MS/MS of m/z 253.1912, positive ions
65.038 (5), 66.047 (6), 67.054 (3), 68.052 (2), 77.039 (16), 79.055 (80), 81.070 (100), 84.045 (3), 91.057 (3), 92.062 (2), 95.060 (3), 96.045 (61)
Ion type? [M+H]+. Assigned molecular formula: C14H24N2O2. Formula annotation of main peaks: 96.045 C5H6NO+, 81.070 C6H9+, 79.055 C6H7+, 67.054 C5H7+, 66.047 C5H6+, 65.038 C5H5+. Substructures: alcohol; secondary amine. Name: 2-cyclohexyl-2-{[(3-methyl-1,2-oxazol-5-yl)methyl]amino}propan-1-ol. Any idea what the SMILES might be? Cc1cc(CNC(C)(CO)C2CCCCC2)on1. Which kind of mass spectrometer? Bruker timsTOF Pro 2. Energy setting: 60 eV. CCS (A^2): 164.5.
